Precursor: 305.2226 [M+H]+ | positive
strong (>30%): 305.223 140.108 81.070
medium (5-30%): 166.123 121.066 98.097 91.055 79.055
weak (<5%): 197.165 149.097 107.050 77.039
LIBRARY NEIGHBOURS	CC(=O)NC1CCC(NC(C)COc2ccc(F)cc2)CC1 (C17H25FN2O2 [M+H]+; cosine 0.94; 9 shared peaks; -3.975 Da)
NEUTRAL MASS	304.2151
FORMULA	C18H28N2O2
DIAGNOSTIC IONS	77.039 = phenyl
RDBE	6
SMILES	CC(=O)NC1CCC(NC(C)COc2ccccc2C)CC1
NAME	N-(4-{[1-(2-methylphenoxy)propan-2-yl]amino}cyclohexyl)acetamide
INSTRUMENT	Bruker timsTOF Pro 2
COLLISION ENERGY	20/40/60 eV combined
CCS	183.9
